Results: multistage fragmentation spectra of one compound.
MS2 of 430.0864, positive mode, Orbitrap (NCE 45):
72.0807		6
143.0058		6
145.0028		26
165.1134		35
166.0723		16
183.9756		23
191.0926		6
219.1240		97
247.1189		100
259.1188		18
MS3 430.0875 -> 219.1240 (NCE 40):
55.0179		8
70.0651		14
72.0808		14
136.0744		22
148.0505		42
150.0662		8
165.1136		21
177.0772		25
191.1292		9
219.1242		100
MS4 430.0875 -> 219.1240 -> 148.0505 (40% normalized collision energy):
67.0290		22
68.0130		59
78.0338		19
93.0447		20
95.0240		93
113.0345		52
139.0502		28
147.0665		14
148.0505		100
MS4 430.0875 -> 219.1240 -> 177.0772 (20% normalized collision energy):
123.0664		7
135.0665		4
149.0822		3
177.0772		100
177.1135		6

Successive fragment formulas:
C19H21BrN5O2+ -(C8H6BrNO)-> C11H15N4O+ -(C4H9N)-> C7H6N3O+
C19H21BrN5O2+ -(C8H6BrNO)-> C11H15N4O+ -(C3H6)-> C8H9N4O+
adduct	[M+H]+
formula	C19H20BrN5O2
smiles	C1C(C(=O)Nc2cncnc2N2CCCC2)CC(=O)N1c1cccc(Br)c1
name	1-(3-bromophenyl)-5-oxo-N-[4-(pyrrolidin-1-yl)pyrimidin-5-yl]pyrrolidine-3-carboxamide
